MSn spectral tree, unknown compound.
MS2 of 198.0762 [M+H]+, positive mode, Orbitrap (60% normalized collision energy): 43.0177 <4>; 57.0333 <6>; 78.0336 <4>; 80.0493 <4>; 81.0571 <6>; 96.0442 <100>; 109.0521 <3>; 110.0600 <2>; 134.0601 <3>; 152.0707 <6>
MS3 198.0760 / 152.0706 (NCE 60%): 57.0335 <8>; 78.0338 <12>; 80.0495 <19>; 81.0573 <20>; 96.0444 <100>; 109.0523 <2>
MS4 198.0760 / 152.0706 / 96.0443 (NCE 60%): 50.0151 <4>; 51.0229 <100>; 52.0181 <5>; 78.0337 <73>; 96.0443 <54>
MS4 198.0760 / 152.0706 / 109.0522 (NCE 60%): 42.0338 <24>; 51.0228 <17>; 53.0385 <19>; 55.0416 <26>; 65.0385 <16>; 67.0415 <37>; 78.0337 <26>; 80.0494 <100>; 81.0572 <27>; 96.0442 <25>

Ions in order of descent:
C9H12NO4+, minus CH2O2 gives C8H10NO2+, minus C3H4O gives C5H6NO+
C9H12NO4+, minus CH2O2 gives C8H10NO2+, minus C2H3O gives C6H7NO+
- Formula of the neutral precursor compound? C9H11NO4
- Deduced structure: CC(O)(Cn1ccccc1=O)C(=O)O
